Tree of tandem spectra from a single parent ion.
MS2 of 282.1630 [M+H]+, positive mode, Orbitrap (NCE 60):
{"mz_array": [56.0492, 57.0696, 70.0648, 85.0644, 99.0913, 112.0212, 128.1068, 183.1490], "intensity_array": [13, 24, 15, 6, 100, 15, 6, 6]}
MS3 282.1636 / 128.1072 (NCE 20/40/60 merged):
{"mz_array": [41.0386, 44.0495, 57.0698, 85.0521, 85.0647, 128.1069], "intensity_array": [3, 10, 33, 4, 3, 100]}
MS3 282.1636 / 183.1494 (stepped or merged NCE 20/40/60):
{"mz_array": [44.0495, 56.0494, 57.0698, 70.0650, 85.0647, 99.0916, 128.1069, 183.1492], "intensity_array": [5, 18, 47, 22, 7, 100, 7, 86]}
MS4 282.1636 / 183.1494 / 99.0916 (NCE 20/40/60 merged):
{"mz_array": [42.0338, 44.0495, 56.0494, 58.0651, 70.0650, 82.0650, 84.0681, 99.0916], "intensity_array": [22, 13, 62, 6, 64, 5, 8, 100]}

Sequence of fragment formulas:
C14H24N3OS+, minus C7H10N2S gives C7H14NO+
C14H24N3OS+, minus C4H5NS gives C10H19N2O+, minus C5H8O gives C5H11N2+
Q: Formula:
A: C14H23N3OS
Q: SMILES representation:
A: CCCCC(=O)N1CCN(Cc2nc(C)cs2)CC1
